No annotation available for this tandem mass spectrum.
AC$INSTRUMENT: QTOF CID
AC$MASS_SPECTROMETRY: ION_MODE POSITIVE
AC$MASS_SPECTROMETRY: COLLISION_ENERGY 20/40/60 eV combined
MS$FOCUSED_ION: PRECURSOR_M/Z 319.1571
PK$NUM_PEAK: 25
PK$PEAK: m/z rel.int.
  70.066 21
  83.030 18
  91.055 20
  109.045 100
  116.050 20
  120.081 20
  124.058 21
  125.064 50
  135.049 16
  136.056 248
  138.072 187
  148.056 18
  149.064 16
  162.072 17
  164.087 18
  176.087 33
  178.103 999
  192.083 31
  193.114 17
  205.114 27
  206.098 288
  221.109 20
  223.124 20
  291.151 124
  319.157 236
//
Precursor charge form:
[M+H]+
Proposed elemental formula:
C16H19FN4O2
Candidate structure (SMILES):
Cc1ccc(F)c(N2CCCC(n3cc(CCO)nn3)C2=O)c1
